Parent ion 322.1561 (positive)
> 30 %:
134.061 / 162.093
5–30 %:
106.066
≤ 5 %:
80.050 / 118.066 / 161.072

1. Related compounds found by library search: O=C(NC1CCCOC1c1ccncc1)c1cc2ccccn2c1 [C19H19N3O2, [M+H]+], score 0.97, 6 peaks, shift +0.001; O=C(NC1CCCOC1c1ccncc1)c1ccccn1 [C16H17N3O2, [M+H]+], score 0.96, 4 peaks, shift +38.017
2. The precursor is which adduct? [M+H]+
3. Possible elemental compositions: C12H19N9S (+1.3 ppm), C19H19N3O2 (+3.4 ppm), C13H21F2N3O4 (-3.7 ppm), C24H19N (-9.1 ppm), C12H24FN5S2 (+9.7 ppm); 33 CHNOPSFCl formulas within 10 ppm
4. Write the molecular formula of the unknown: C19H19N3O2
5. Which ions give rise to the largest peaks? 162.093 C10H12NO+; 134.061 C8H8NO+; 106.066 C7H8N+
6. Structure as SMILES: c12cc[nH]c1cc(C(=O)NC1CCCOC1c1ccncc1)cc2
7. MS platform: Bruker timsTOF Pro 2
8. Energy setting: stepped 20/40/60 eV
9. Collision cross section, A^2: 179.7
